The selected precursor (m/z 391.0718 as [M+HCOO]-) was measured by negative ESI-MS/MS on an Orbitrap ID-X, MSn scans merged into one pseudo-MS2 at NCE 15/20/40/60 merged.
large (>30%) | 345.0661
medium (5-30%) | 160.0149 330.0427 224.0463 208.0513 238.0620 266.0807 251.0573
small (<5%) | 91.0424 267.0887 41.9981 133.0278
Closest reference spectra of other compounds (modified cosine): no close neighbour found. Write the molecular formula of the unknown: C15H14N4O4S. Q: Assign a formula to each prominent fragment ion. 345.0661 C15H13N4O4S-, 208.0513 C12H6N3O-, 160.0149 C7H2N3O2-. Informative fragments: 41.9981 = cyanate. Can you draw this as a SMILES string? Cc1noc2ncc(NC(=O)c3cccc(NS(C)(=O)=O)c3)cc12.
